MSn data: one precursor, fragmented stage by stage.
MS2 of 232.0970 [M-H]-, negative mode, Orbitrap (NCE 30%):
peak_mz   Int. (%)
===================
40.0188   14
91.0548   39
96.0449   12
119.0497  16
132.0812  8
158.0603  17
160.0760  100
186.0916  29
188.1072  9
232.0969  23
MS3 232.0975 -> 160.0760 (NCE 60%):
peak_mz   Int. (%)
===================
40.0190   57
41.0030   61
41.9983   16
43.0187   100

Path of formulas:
C13H14NO3- -(C3H4O2)-> C10H10NO-
FORMULA	C13H15NO3
SMILES	Cc1cccc(C(=O)N2CCCC2C(=O)O)c1
